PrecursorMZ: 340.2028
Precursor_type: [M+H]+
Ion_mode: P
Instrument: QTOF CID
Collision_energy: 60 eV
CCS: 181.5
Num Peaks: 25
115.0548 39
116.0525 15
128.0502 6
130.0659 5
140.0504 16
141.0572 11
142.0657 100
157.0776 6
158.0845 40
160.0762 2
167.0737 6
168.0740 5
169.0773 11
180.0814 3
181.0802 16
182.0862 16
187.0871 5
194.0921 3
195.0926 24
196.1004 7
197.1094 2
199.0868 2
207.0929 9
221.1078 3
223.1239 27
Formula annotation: C20H25N3O2. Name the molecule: N-{1-[3-(hydroxymethyl)quinolin-2-yl]piperidin-4-yl}cyclobutanecarboxamide. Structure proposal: c1cccc2cc(CO)c(N3CCC(NC(=O)C4CCC4)CC3)nc12.
